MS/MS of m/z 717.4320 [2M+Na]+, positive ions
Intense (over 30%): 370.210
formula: C19H29N3O3
instrument: Bruker timsTOF Pro 2
collision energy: stepped 20/40/60 eV
ccs: 258.7
